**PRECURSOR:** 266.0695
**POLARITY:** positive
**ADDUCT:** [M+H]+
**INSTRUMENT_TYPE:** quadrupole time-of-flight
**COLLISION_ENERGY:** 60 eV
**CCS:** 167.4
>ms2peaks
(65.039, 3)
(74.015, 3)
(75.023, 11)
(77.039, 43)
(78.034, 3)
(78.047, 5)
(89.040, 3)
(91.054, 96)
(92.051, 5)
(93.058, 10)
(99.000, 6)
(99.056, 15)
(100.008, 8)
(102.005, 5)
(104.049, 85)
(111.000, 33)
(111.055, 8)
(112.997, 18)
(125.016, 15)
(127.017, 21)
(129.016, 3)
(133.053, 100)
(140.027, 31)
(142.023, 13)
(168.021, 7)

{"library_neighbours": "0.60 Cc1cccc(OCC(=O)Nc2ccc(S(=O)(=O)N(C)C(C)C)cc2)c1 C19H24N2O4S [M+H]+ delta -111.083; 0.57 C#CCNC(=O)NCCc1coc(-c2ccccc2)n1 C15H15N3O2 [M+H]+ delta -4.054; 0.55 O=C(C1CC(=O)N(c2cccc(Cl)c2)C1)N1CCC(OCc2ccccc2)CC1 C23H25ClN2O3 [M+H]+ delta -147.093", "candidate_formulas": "C7H9F2N5O4 (-0.1 ppm), C12H12ClN3O2 (+1.6 ppm), C7H13Cl2N7 (+4.8 ppm), C8H5F2N9 (-5.2 ppm), C11H17Cl2NO2 (-5.3 ppm); 27 CHNOPSFCl formulas within 10 ppm", "formula": "C12H12ClN3O2", "smiles": "Cn1cc(OCC(=O)Nc2cccc(Cl)c2)cn1"}
